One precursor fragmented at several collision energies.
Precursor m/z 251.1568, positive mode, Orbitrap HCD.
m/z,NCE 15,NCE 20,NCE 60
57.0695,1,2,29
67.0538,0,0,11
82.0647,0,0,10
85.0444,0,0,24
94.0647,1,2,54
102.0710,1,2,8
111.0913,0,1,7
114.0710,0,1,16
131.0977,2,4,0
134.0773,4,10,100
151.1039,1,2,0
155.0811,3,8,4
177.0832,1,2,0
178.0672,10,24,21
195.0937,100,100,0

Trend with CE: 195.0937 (C7H13F2N2O2+) dominant early, 134.0773 (C6H10F2N+) dominant late.
Question: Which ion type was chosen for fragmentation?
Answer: [M+H]+
Question: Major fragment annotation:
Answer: 195.0937 C7H13F2N2O2+, 178.0672 C7H10F2NO2+, 134.0773 C6H10F2N+, 114.0710 C6H9FN+, 94.0647 C6H8N+, 85.0444 C5H6F+, 82.0647 C5H8N+, 57.0695 C4H9+
Question: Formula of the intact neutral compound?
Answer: C11H20F2N2O2
Question: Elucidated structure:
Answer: CC(C)(C)OC(=O)N1CCC(CN)C(F)(F)C1
Question: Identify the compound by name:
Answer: TERT-BUTYL 4-(AMINOMETHYL)-3,3-DIFLUOROPIPERIDINE-1-CARBOXYLATE
